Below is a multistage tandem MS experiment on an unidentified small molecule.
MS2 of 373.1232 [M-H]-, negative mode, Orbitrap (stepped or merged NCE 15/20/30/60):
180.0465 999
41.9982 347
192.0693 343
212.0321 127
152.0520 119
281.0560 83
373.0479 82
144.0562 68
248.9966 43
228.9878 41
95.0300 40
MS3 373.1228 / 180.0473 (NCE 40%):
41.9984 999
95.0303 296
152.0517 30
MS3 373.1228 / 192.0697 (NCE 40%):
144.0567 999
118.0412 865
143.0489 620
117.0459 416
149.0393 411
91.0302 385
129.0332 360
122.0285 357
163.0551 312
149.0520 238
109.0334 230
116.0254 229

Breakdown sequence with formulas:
C17H15F2N6O2-, minus C8H8FN5 gives C9H7FNO2-
{"formula": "C17H16F2N6O2", "smiles": "Cc1nnnn1-c1cc(NC(=O)NCC(O)c2ccc(F)cc2)ccc1F"}
